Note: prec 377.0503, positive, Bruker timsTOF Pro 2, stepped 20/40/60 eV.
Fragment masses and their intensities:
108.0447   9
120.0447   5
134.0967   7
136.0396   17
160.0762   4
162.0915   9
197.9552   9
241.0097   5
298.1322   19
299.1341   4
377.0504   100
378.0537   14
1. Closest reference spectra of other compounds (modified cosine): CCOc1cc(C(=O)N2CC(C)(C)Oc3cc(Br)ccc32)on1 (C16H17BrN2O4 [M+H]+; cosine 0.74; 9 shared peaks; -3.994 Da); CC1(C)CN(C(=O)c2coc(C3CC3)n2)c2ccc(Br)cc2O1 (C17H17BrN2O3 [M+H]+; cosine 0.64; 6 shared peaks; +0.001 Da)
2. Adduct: [M+H]+
3. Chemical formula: C17H17BrN2O3
4. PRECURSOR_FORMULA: C17H18BrN2O3+
5. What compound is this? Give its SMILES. c12ccc(Br)cc1OC(C)(C)CN2C(=O)c1cc(C2CC2)no1
6. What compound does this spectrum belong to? 7-bromo-4-(3-cyclopropyl-1,2-oxazole-5-carbonyl)-2,2-dimethyl-3,4-dihydro-2H-1,4-benzoxazine
